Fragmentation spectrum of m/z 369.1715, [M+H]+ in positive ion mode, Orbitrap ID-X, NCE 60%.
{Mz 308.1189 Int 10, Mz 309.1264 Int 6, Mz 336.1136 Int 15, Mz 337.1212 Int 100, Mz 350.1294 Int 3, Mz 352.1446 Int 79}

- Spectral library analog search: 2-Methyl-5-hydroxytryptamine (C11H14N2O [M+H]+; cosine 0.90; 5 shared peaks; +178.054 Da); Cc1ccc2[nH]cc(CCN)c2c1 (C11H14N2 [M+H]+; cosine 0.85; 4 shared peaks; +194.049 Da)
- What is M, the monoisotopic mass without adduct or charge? 368.1637
- What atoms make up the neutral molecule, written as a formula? C23H20N4O
- Fragment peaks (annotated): 352.1446 C23H18N3O+; 337.1212 C22H15N3O+; 336.1136 C22H14N3O+; 308.1189 C21H14N3+
- What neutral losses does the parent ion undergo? H3N (ammonia) to 352.1446
- Predicted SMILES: Cc1ccc(Nc2c(C(N)=O)cnc3cc(-c4ccncc4)ccc23)cc1C
- Can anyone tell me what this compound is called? cFMS Receptor Inhibitor II
